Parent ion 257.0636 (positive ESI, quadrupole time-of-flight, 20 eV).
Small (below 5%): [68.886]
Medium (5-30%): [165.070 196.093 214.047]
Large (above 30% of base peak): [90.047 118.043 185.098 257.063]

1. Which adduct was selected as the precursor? [M+H-NH3]+
2. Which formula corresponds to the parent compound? C15H15NO2S
3. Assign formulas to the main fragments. 214.047 C13H10OS+, 118.043 C8H6O+, 90.047 C7H6+
4. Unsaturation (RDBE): 9
5. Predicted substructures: amide, methoxy, thioether, benzene ring
6. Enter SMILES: COc1ccc(SCc2cccc(C(N)=O)c2)cc1
